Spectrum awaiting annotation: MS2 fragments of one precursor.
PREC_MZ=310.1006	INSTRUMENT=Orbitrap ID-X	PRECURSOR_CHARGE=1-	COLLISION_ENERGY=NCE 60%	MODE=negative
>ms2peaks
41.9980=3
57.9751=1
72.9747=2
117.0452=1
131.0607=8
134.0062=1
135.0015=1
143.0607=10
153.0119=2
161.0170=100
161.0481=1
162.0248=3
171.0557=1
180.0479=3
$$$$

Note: [M-H]- assumed; M = 310.1006 + 1.0073 = 311.1079 Da.
Candidates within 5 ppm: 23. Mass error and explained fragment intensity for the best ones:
C10H14FN9S +0.6 ppm, 92%
C9H16ClF2N7O +1.9 ppm, 79%
C16H19ClFNO2 -3.1 ppm, 79%
C17H17N3OS -4.4 ppm, 99%
C11H16F3N3O4 -4.5 ppm, 79%
Note: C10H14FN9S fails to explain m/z 41.9980, but C17H17N3OS accounts for it as CNO-.
Top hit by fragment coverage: C17H17N3OS [-4.4 ppm, RDBE 11]
Subformula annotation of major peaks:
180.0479 C9H10NOS-, loss of C8H6N2
161.0170 C8H5N2S-, loss of C9H11NO
131.0607 C8H7N2-, loss of C9H9NOS
Likely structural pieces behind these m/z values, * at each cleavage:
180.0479 *SCC(=O)NCc1ccccc1
161.0170 *SCc1nc2ccccc2[nH]1
131.0607 *Cc1nc2ccccc2[nH]1
Conclusion: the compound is O=C(CSCc1nc2ccccc2[nH]1)NCc1ccccc1, formula C17H17N3OS.
